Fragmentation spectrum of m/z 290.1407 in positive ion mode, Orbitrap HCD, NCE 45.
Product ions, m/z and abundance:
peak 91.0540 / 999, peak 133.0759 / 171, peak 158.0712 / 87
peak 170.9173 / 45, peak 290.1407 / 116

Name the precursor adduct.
[M+H-H2O]+
MolecularFormula:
C17H17N5O
Fragment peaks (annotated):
158.0712 C9H8N3+; 91.0540 C7H7+
Structure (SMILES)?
n1c(N)nc(-c2ccccc2CO)nc1NCc1ccccc1
Molecule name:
Ogerin
